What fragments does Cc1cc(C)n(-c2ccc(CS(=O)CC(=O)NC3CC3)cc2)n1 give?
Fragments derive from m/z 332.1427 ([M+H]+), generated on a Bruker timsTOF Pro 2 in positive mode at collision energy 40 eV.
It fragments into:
- (117.0704,0.10)
- (130.0661,0.06)
- (143.0736,0.05)
- (144.0815,0.16)
- (145.0845,0.08)
- (154.0657,0.04) <C11H8N+>
- (158.0969,0.04)
- (168.0808,0.06) <C12H10N+>
- (169.0891,0.14) <C12H11N+>
- (171.0922,0.11) <C11H11N2+>
- (185.1081,1.00) <C12H13N2+>
- (186.1152,0.65) <C12H14N2+>
CCS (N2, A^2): 170.2
